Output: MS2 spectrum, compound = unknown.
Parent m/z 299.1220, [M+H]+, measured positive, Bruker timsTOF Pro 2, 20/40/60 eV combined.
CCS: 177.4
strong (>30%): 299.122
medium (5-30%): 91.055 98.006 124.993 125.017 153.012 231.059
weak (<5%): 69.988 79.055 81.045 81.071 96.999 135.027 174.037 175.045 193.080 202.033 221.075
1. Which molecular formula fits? C17H18N2OS
2. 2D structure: O=C(c1cnc(Cc2ccccc2)s1)N1CC(C2CC2)C1
